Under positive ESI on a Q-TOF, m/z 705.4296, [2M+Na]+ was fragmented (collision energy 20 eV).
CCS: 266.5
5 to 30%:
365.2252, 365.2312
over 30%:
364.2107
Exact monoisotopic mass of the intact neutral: 341.2216. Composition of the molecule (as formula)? C19H27N5O. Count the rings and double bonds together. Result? 9.
